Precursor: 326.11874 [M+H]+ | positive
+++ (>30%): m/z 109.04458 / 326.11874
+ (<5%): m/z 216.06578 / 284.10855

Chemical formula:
C19H16FNO3
Formula, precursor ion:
C19H17FNO3+
Can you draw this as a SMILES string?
COC(=O)c1cc(OCc2ccccc2F)c2cc(C)ccc2n1
Instrument:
Orbitrap ID-X
CE:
NCE 20%
